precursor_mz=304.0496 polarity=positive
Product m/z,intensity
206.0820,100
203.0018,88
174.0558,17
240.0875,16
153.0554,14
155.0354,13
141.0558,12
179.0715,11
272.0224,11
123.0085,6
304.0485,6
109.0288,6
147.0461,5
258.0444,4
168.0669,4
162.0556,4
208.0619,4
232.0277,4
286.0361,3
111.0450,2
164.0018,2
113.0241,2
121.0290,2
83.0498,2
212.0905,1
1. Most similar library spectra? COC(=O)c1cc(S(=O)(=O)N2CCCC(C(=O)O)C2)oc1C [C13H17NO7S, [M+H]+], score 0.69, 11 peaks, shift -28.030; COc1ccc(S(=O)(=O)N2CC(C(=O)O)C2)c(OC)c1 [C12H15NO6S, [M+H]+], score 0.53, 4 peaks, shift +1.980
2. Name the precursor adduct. [M+H]+
3. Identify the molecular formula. C11H13NO7S
4. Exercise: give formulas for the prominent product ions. 272.0224 C10H10NO6S+, 203.0018 C7H7O5S+, 141.0558 C7H9O3+
5. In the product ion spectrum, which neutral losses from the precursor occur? CH4O (methanol) to 272.0224
6. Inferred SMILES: C(=O)(OC)c1cc(S(=O)(=O)N2CC(C(=O)O)C2)oc1C
7. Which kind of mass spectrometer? Bruker timsTOF Pro 2
8. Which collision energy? 20 eV
